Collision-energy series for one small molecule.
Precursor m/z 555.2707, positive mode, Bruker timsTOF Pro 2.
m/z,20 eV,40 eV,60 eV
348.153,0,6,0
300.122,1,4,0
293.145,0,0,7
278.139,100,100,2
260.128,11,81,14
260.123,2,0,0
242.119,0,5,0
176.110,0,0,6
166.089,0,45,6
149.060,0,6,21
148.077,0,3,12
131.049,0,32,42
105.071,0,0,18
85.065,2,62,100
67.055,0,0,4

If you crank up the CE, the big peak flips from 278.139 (C15H20NO4+) to 85.065 (C5H9O+).
adduct: [2M+H]+
fragments: 278.139 C15H20NO4+; 260.128 C15H18NO3+; 166.089 C9H12NO2+; 149.060 C9H9O2+; 148.077 C9H10NO+; 131.049 C9H7O+; 105.071 C8H9+; 85.065 C5H9O+
formula: C15H19NO4
smiles: CC1CCC(C(=O)NCCc2ccc(C(=O)O)cc2)O1
